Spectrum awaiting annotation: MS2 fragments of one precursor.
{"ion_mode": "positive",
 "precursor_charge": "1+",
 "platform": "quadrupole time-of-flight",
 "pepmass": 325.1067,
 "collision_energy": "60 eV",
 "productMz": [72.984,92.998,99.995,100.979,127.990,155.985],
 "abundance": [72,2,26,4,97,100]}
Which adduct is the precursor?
[M+H]+
Monoisotopic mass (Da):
324.0989
Formula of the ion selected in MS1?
C14H18ClN4O3+
Major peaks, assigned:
155.985 C6H3ClNO2+; 127.990 C5H3ClNO+; 99.995 C4H3ClN+
Fragment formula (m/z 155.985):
C6H3ClNO2+
Which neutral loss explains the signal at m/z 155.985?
C8H15N3O
What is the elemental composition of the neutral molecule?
C14H17ClN4O3
IHD?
8
Q: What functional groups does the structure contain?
amide; pyridine; aryl chloride
Inferred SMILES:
c1nc(OCC)c(Cl)cc1C(=O)N(C)Cc1nc(CC)no1
